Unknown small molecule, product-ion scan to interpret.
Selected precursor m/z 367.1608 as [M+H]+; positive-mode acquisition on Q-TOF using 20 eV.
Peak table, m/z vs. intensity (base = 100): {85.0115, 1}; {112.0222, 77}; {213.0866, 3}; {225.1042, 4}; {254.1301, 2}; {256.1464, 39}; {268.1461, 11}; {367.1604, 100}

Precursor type [M+H]+; M(neutral) = 367.1608 - 1.0073 = 366.1535 Da.
Formula: C17H23FN4O2S, +2.6 ppm, RDBE 8 (one of 83 candidates at 10 ppm).
Which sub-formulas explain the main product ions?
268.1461 C13H19FN3O2+, loss of C4H5NS
256.1464 C12H19FN3O2+, loss of C5H5NS
225.1042 C11H14FN2O2+, loss of C6H10N2S
Fragment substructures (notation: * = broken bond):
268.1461 *CN1CC(F)CC1CN(C)C(=O)c1c(C)noc1C
256.1464 *N1CC(F)CC1CN(C)C(=O)c1c(C)noc1C
225.1042 *C(F)CC(*)CN(C)C(=O)c1c(C)noc1C
In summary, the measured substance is Cc1ncsc1CN1CC(F)CC1CN(C)C(=O)c1c(C)noc1C, of composition C17H23FN4O2S.
